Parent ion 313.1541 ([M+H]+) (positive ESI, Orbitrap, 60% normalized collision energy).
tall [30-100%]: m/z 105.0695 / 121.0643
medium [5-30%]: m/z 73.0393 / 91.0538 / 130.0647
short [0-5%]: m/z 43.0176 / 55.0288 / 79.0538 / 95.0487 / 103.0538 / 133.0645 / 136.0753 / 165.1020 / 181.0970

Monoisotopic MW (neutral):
312.1474
Which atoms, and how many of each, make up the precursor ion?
C18H21N2O3+
Determine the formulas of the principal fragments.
130.0647 C9H8N+, 121.0643 C8H9O+, 105.0695 C8H9+, 91.0538 C7H7+, 73.0393 C2H5N2O+
Empirical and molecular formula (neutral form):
C18H20N2O3
Rings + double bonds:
10
Please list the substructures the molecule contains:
amide; methoxy; benzene ring
In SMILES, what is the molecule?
COc1ccc(CC(=O)NNC(=O)CCc2ccccc2)cc1
Q: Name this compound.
N'-[(4-methoxyphenyl)acetyl]-3-phenylpropanohydrazide
